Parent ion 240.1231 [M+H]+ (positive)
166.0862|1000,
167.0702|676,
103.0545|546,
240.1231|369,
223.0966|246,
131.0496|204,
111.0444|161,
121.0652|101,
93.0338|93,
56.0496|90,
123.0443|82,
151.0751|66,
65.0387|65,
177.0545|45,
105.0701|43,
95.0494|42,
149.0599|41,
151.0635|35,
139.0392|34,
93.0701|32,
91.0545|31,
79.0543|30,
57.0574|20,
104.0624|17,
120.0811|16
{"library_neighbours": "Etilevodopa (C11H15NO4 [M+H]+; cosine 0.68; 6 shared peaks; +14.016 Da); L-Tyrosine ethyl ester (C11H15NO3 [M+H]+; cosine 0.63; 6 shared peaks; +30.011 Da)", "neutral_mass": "239.1158", "formula": "C12H17NO4", "neutral_losses": "H3N (ammonia) to 223.0966", "class": "Benzene and substituted derivatives / Phenethylamines", "groups": "ester, phenol, primary amine, benzene ring", "name": "Methyldopate", "smiles": "CCOC(=O)C(C)(N)Cc1ccc(O)c(O)c1", "instrument": "Orbitrap ID-X", "collision_energy": "stepped or merged NCE 15/20/60"}
